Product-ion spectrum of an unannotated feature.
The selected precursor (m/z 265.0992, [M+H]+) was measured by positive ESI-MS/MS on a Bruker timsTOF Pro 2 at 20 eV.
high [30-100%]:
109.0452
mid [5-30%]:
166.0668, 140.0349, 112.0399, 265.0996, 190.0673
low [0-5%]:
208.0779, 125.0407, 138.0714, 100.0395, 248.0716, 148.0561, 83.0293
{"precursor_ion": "C13H14FN2O3+", "formula": "C13H13FN2O3", "groups": "amide, benzene ring, aryl fluoride", "smiles": "Cc1cc(OCC(=O)NCc2ccccc2F)no1"}
